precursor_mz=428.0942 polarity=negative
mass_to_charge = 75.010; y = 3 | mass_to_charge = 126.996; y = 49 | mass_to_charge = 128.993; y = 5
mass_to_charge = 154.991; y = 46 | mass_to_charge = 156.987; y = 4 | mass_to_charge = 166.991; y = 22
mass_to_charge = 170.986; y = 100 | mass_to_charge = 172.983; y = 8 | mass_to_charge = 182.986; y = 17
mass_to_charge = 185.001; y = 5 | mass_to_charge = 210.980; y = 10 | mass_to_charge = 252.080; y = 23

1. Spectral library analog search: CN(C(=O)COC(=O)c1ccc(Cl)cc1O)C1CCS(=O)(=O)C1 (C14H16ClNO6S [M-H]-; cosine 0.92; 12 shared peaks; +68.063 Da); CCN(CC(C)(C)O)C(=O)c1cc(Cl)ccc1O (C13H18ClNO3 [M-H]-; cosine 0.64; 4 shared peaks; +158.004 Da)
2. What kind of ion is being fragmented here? [M-H]-
3. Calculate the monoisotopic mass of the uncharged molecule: 429.1013
4. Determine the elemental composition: C19H24ClNO6S
5. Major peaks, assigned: 170.986 C7H4ClO3-; 154.991 C7H4ClO2-; 126.996 C6H4ClO-
6. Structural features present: ester; amide; sulfone; phenol; benzene ring; aryl chloride
7. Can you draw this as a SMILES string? O=C(OCC(=O)N(C1CCCCC1)C1CCS(=O)(=O)C1)c1cc(Cl)ccc1O
8. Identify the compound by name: [cyclohexyl(1,1-dioxo-1lambda6-thiolan-3-yl)carbamoyl]methyl 5-chloro-2-hydroxybenzoate
9. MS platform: Bruker timsTOF Pro 2
10. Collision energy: 40 eV
11. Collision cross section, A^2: 197.4
